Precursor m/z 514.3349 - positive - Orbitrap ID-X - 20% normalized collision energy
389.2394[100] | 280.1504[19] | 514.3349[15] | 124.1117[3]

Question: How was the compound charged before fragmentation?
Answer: [M+H]+
Question: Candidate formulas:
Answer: C29H41F2N5O (-0.6 ppm), C24H50ClFN3O3P (+2.7 ppm), C27H46F2N3O2P (-3.8 ppm), C28H49Cl2N3O (+4.6 ppm), C23H52ClN5OS2 (-5.0 ppm); 47 CHNOPSFCl formulas within 5 ppm
Question: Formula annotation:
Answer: C29H41F2N5O
Question: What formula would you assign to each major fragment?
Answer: 389.2394 C23H31F2N2O+, 280.1504 C16H20F2NO+, 124.1117 C8H14N+
Question: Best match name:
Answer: Maraviroc
Question: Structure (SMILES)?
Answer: Cc1nnc(C(C)C)n1C1CC2CCC(C1)N2CCC(NC(=O)C1CCC(F)(F)CC1)c1ccccc1
